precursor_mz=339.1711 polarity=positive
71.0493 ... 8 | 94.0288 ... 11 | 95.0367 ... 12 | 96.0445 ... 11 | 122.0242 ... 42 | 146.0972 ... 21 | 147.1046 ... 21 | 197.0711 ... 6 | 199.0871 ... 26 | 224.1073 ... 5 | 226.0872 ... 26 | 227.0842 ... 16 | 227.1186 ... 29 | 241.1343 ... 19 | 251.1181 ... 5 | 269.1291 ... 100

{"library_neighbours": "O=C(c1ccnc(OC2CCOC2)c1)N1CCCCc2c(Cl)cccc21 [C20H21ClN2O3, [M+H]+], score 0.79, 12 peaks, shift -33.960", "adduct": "[M+H]+", "formula": "C20H22N2O3", "precursor_ion": "C20H23N2O3+", "fragments": "269.1291 C16H17N2O2+, 227.1186 C14H15N2O+, 122.0242 C6H4NO2+", "smiles": "CC1Cc2ccccc2N(C(=O)c2ccnc(OC3CCOC3)c2)C1", "instrument": "Bruker timsTOF Pro 2", "collision_energy": "40 eV", "ccs": "182.3"}
